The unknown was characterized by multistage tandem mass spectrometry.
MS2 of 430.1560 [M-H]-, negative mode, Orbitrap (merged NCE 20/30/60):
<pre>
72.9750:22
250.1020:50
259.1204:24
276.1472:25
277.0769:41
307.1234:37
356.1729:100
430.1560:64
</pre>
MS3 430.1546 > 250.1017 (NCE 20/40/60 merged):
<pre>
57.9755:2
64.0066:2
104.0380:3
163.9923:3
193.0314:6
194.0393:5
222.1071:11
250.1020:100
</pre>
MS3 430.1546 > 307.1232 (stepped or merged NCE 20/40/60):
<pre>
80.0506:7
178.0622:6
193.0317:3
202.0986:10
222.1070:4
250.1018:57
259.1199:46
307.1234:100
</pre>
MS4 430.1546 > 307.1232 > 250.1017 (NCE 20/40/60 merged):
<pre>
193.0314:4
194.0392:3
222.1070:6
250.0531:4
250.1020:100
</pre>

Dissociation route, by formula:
C20H24N5O4S- -(C6H5NO2)-> C14H19N4O2S-
Q: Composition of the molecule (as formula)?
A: C20H25N5O4S
Q: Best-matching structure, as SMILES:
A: Cn1c(=O)c2c(SCC(=O)NCc3ccco3)nc(CC(C)(C)C)nc2n(C)c1=O
